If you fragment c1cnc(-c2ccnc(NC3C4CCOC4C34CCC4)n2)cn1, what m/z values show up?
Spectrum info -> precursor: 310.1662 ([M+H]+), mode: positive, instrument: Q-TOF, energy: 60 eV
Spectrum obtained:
> 30 %: [91.055 [C7H7+] / 77.040 [C6H5+] / 79.055 [C6H7+] / 174.078 [C8H8N5+] / 133.064 [C9H9O+] / 105.045 / 132.056 / 157.052 [C8H5N4+]]
5–30 %: [81.071 [C6H9+] / 106.040 [C5H4N3+] / 95.050 [C6H7O+] / 109.065 [C7H9O+]]
